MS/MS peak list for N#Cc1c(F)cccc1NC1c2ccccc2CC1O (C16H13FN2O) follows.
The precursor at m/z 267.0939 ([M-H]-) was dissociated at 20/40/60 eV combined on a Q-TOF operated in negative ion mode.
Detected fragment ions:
Mz: [267.095, 249.084, 239.099, 237.084, 135.036, 120.025, 115.030, 88.019]
rel: [21, 13, 9, 5, 100, 10, 17, 3]
CCS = 160.7
